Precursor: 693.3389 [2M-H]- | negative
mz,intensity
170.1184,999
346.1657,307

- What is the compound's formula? C19H25NO5
- List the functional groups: carboxylic acid, amide, benzene ring, piperidine
- Deduced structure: CC(C)(C(=O)O)C1CCCN(C(=O)Cc2ccc3c(c2)OCCO3)C1
- MS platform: Bruker timsTOF Pro 2
- Energy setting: 60 eV
- Collision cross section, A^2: 253.6
